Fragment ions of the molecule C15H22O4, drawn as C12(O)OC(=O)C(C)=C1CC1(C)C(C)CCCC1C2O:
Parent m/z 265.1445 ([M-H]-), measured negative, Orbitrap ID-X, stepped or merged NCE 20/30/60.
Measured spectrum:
strong (>30%): 203.1434 221.1539 247.1328 265.1433
medium (5-30%): 83.0499 93.0344 191.1436 193.1590
weak (<5%): 57.0343 67.0186 71.0137 106.0424 125.0970 205.1231 206.1308
